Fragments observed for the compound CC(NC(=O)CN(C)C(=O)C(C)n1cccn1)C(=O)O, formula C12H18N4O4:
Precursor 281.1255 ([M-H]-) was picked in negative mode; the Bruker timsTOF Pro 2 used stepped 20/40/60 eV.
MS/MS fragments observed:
88.041;1.00 C3H6NO2-
281.126;0.98 C12H17N4O4-
159.078;0.41 C6H11N2O3-
141.067;0.11 C6H9N2O2-
67.030;0.06 C3H3N2-
126.044;0.05 C5H6N2O2-
152.083;0.04 C7H10N3O-
192.078;0.04 C9H10N3O2-
263.115;0.03 C12H15N4O3-
166.099;0.02 C8H12N3O-
124.041;0.02 C6H6NO2-
